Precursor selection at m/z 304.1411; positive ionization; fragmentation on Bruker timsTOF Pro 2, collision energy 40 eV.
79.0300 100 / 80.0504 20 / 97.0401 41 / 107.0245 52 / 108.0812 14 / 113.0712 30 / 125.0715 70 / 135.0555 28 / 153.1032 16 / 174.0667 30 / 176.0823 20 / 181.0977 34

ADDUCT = [M+H]+
FORMULA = C14H17N5O3
FRAGMENTS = 125.0715 C6H9N2O+; 107.0245 C5H3N2O+; 79.0300 C4H3N2+
SMILES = CCn1cc(OC2COCC2NC(=O)c2cnccn2)cn1
NAME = N-[(3S,4S)-4-[(1-ethyl-1H-pyrazol-4-yl)oxy]oxolan-3-yl]pyrazine-2-carboxamide
